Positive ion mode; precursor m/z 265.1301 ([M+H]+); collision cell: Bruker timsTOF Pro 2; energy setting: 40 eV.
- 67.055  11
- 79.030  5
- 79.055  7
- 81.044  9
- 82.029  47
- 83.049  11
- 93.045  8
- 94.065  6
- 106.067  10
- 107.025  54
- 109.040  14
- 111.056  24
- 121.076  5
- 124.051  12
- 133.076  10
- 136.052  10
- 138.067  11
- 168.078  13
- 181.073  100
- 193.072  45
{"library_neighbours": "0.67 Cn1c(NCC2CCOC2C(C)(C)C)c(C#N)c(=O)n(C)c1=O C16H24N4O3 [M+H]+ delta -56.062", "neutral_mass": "264.1222", "candidate_formulas": "C12H16N4O3 (+2.2 ppm), C11H21ClN2O3 (-4.7 ppm), C7H17ClN8O (+5.4 ppm), C11H20O7 (+7.3 ppm), C12H16F4N2 (-8.1 ppm); 12 CHNOPSFCl formulas within 10 ppm", "formula": "C12H16N4O3", "smiles": "c1(=O)c(C#N)c(NCC2CCOC2)n(C)c(=O)n1C"}
